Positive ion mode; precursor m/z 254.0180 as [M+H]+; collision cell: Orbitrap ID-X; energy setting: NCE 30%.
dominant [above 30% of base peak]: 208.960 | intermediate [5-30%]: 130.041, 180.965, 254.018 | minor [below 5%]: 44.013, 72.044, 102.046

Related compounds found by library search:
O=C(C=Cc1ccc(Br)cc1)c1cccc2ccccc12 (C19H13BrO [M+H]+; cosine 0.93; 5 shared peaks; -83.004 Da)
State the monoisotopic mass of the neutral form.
253.0102
What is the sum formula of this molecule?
C11H12BrNO
Which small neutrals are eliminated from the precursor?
C2H7N (dimethylamine or ethylamine) to 208.960
Which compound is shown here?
Cinromide
In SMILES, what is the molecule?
CCNC(=O)C=Cc1cccc(Br)c1
